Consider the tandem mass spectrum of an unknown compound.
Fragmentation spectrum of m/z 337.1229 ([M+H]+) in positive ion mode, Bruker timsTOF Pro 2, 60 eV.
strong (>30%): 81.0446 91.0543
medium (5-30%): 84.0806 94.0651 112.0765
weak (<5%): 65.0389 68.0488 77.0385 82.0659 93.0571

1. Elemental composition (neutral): C16H18ClFN4O
2. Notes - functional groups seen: amide, tertiary amine, benzene ring, piperidine, imidazole, aryl fluoride, aryl chloride
3. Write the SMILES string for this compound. [nH]1cnc(CN2CCC(C(=O)Nc3ccc(F)c(Cl)c3)CC2)c1
